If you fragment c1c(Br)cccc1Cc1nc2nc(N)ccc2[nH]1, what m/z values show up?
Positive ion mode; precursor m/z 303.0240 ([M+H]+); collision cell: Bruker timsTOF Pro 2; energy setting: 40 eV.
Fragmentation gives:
168.965 | 1.00
303.024 | 0.35
147.067 | 0.30
223.098 | 0.12
224.106 | 0.09
134.059 | 0.08
90.047 | 0.04
135.092 | 0.03
89.039 | 0.03
81.045 | 0.03
285.998 | 0.02
CCS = 163.8
